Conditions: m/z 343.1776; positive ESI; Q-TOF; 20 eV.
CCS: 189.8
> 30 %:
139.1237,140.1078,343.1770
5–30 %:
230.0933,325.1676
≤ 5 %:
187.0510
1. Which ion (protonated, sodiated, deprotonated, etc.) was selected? [M+H]+
2. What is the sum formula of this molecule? C18H22N4O3
3. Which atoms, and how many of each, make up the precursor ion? C18H23N4O3+
4. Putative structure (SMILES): Cc1noc(-c2ccc(C(=O)NCCN3CCCCCC3=O)cc2)n1
